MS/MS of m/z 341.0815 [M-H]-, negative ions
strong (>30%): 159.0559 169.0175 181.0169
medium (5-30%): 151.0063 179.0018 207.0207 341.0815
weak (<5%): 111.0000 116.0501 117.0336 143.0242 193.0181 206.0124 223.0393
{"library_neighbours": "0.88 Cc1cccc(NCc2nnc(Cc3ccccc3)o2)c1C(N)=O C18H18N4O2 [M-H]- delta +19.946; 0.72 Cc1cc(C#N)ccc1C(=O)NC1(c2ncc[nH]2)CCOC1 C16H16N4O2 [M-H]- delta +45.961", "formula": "C17H15ClN4O2", "rdbe": "12", "smiles": "NC(=O)c1cc(Cl)ccc1NCc1nnc(Cc2ccccc2)o1", "instrument": "Bruker timsTOF Pro 2", "collision_energy": "20/40/60 eV combined", "ccs": "179.5"}
